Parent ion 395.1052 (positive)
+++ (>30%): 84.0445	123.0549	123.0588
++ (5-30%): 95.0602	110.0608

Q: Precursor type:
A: [M+H]+
Q: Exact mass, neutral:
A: 394.0963
Q: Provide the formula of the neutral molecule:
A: C18H20Cl2N4O2
Q: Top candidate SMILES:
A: N(C(=O)C1CCCCN1C(=O)c1cn(C)nc1C)c1ccc(Cl)cc1Cl
Q: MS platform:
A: Bruker timsTOF Pro 2
Q: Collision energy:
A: 60 eV
Q: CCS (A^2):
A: 271.6
